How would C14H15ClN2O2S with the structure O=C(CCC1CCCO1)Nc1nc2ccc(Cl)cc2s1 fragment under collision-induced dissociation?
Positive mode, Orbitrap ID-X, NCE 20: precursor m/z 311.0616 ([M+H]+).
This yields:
- > 30 %: 127.075
- 5–30 %: 184.993; 311.062; 85.028
- ≤ 5 %: 81.070
